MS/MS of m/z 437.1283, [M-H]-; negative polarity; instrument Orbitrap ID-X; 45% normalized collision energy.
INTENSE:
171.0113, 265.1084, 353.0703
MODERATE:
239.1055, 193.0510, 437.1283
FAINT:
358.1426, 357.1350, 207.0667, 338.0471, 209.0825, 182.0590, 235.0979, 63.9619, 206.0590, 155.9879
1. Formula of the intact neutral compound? C22H22N4O4S
2. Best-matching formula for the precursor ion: C22H21N4O4S-
3. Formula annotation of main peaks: 353.0703 C17H13N4O3S-; 265.1084 C15H13N4O-; 171.0113 C7H7O3S-
4. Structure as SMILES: COc1ccc(S(=O)(=O)c2c(N)n(CC3CCCO3)c3nc4ccccc4nc23)cc1
